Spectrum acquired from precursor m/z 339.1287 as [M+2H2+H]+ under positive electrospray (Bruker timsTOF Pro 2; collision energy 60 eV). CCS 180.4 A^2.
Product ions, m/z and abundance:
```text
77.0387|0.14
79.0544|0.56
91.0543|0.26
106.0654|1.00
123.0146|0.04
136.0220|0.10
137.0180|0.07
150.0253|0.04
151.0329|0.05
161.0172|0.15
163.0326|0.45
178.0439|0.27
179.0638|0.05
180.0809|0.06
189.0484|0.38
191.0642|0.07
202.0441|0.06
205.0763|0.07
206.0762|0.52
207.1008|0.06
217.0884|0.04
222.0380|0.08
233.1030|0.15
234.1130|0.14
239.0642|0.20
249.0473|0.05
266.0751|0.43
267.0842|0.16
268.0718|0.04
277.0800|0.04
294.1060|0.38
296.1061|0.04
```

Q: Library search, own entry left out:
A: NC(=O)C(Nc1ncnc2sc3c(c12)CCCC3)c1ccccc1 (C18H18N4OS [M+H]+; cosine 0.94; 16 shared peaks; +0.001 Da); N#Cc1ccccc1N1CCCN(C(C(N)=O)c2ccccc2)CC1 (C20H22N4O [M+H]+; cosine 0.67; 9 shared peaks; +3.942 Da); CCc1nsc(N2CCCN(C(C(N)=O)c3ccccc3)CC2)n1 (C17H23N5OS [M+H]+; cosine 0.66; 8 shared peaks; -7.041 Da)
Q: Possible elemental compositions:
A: C15H15FN4O2S (+0.4 ppm), C8H20Cl2N6O4 (-6.5 ppm), C10H13ClF2N8O (+9.7 ppm); 89 CHNOPSFCl formulas within 10 ppm
Q: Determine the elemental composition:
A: C15H15FN4O2S
Q: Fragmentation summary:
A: 178.0439 C8H8N3S+; 106.0654 C7H8N+; 79.0544 C6H7+
Q: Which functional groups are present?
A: amide, lactam, benzene ring, aryl fluoride
Q: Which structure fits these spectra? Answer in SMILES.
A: CCc1nnc(NC(=O)C2CC(=O)N(c3ccccc3F)C2)s1
